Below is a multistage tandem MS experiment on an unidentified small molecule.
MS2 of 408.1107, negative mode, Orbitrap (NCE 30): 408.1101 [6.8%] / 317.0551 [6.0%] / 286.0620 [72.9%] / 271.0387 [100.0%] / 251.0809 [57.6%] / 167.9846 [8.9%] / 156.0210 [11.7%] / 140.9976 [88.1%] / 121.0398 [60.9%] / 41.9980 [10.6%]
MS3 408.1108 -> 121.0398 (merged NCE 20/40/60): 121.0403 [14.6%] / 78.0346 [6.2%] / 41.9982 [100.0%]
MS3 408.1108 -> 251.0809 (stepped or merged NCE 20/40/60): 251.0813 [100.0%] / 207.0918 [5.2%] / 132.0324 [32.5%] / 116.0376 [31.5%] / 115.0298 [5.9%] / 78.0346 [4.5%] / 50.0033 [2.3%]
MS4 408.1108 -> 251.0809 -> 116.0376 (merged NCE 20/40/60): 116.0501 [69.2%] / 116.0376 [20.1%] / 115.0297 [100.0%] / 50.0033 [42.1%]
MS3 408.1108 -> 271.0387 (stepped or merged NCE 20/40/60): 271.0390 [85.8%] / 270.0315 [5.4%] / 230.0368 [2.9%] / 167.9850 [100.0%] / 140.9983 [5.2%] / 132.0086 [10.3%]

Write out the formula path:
C22H19ClN3O3- -(C16H14ClNO2)-> C6H5N2O-
C22H19ClN3O3- -(C7H8ClNO)-> C15H11N2O2- -(C8H7O2)-> C7H4N2-
ADDUCT	[M-H]-
FORMULA	C22H20ClN3O3
SMILES	COc1ccc(NC(=O)C(Cc2ccccc2)NC(=O)c2cccnc2)cc1Cl
